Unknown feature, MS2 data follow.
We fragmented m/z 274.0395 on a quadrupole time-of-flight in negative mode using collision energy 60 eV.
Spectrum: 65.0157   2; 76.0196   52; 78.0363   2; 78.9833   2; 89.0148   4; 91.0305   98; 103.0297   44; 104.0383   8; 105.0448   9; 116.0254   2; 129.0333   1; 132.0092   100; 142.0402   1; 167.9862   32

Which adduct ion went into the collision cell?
[M-H]-
Candidate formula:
C13H10ClN3O2
Molecular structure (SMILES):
Cn1cc(C#N)cc1C(=O)Nc1ccc(Cl)cc1O
